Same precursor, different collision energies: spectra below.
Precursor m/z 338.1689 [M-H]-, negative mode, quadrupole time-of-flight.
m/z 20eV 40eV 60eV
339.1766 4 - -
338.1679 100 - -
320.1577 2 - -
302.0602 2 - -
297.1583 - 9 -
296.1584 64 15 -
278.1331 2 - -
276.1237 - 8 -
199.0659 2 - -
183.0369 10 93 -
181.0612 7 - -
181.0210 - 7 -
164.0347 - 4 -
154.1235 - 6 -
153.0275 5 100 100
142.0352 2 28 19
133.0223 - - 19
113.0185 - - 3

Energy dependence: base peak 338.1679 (C17H22F2N3O2-) at low CE -> 153.0275 (C7H3F2N2-) at high CE.
Which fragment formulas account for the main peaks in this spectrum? 296.1584 C15H20F2N3O-, 153.0275 C7H3F2N2-, 142.0352 C6H4F2N2-
Neutral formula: C17H23F2N3O2
Structure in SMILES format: CC(=O)Nc1cc(F)c(F)cc1NCC(=O)NC1CCC(C)CC1
